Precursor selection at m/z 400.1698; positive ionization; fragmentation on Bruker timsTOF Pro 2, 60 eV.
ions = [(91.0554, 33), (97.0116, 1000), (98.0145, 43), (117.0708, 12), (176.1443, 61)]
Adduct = [M+H]+
Candidate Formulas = C16H28F3N3OS2 (-0.2 ppm), C12H27FN7O3PS (+1.9 ppm), C21H25N3O3S (+2.2 ppm), C12H25N5O10 (+6.0 ppm), C14H26FN3O9 (-7.0 ppm); 108 CHNOPSFCl formulas within 10 ppm
Formula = C21H25N3O3S
Fragments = 176.1443 C12H18N+, 97.0116 C5H5S+, 91.0554 C7H7+
Smiles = O=C(NCC(=O)N1CCC(Cc2ccccc2)CC1)C(=O)NCc1cccs1
